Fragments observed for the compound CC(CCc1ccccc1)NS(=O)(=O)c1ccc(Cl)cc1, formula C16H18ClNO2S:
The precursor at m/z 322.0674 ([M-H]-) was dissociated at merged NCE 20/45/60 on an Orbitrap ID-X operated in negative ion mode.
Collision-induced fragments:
63.9620[166] [O2S-] 64.9697[40] [HO2S-] 126.0112[133] 126.9947[26] 152.0273[55] 174.9623[131] [C6H4ClO2S-] 189.9732[403] [C6H5ClNO2S-] 322.0675[999] [C16H17ClNO2S-]
